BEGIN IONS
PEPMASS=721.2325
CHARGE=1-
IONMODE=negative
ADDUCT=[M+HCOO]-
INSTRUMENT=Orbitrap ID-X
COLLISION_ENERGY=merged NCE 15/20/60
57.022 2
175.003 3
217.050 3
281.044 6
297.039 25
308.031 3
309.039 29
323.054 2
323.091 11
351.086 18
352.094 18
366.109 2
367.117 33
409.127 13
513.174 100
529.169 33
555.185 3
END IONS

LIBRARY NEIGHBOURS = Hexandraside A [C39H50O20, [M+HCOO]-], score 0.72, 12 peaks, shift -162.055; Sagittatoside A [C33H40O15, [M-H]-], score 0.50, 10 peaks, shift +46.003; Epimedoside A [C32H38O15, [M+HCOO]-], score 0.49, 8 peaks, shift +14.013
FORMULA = C33H40O15
CLASS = Flavonoids / Flavonoid glycosides
NP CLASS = Shikimates and Phenylpropanoids > Flavonoids
GROUPS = phenol, alcohol, methoxy, glycoside, benzene ring, prenyl
SMILES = COc1ccc(-c2oc3c(CC=C(C)C)c(OC4OC(CO)C(O)C(O)C4O)cc(O)c3c(=O)c2OC2OC(C)C(O)C(O)C2O)cc1
NAME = Icariin
MAIN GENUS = Epimedium
